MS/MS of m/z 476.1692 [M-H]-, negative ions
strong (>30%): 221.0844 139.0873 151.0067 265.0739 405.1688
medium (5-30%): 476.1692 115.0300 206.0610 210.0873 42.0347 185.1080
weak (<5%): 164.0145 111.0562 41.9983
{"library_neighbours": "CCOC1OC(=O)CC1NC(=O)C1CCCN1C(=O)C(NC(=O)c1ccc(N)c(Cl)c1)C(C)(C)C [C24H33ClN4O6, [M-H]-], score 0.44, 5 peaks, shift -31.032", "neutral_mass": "477.1779", "candidate_formulas": "C20H29F6NO3S (-1.6 ppm), C22H28ClN5O5 (-3.0 ppm), C16H31F3N5O4PS (-4.5 ppm); 120 CHNOPSFCl formulas within 5 ppm", "formula": "C22H28ClN5O5", "fragments": "221.0844 C12H14ClN2-, 151.0067 C7H4ClN2-, 139.0873 C7H11N2O-", "smiles": "CC(C)(C)C(NC(=O)c1ccc(N)c(Cl)c1)C(=O)N1CCCC1C(=O)NC(C#N)CC(=O)O", "instrument": "Orbitrap ID-X, MSn scans merged into one pseudo-MS2", "collision_energy": "merged NCE 20/30/40/60"}
